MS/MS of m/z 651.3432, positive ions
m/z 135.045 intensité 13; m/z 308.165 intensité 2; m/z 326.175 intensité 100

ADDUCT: [2M+H]+
FORMULA: C20H23NO3
GROUPS: amide, alcohol, methoxy, benzene ring
SMILES: COc1ccc2c(c1)C(C)CN(C(=O)c1cccc(CO)c1)CC2
INSTRUMENT: Bruker timsTOF Pro 2
COLLISION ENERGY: 40 eV
CCS: 242.8
